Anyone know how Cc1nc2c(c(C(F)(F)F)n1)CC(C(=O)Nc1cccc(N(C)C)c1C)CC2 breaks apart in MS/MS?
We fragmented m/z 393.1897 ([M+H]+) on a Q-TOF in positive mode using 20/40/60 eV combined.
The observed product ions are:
393.1924 999
378.1678 60
215.0802 388
195.0740 22
174.0536 26
163.0874 33
151.1241 58
137.0972 21
136.1005 185
135.0931 36
121.0897 30
121.0769 76
CCS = 198.1
